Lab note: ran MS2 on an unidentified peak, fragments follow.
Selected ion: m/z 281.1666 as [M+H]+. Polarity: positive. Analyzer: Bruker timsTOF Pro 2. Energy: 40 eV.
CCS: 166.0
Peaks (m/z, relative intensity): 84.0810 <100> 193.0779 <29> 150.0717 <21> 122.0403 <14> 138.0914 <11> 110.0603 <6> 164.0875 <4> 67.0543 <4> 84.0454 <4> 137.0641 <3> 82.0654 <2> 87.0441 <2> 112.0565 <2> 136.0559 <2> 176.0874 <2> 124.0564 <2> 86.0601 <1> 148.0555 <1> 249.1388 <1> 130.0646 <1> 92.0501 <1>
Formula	C15H21FN2O2
Smiles	COCCC(=O)N1CCC(Nc2ccccc2F)CC1
Name	1-{4-[(2-fluorophenyl)amino]piperidin-1-yl}-3-methoxypropan-1-one
